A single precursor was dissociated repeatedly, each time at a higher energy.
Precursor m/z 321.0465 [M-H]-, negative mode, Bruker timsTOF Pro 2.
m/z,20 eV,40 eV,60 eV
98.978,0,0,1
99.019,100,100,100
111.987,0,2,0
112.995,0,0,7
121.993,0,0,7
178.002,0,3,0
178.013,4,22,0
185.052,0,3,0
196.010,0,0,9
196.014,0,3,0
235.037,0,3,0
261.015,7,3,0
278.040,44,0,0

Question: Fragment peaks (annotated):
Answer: 278.040 C12H9FN3O2S-, 178.013 C9H5FNS-, 99.019 C3H3N2O2-
Question: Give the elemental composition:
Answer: C13H11FN4O3S
Question: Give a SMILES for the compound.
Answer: n1cc(C(=O)NC(C(N)=O)C(N)=O)sc1-c1ccccc1F
Question: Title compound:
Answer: 2-{[2-(2-fluorophenyl)-1,3-thiazol-5-yl]formamido}propanediamide
